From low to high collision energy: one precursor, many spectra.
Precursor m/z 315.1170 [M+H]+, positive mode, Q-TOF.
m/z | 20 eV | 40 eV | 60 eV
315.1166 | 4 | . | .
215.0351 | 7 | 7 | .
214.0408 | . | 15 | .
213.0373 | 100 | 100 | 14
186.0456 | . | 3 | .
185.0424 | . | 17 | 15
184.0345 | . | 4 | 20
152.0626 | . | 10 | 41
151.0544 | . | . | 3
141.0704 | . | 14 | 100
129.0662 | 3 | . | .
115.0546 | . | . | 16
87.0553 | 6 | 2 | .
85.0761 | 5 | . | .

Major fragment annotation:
213.0373 C13H9OS+; 185.0424 C12H9S+; 184.0345 C12H8S+
What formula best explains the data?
C17H18N2O2S
Top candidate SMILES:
CC(=O)NCCNC(=O)c1cc2c(s1)-c1ccccc1CC2
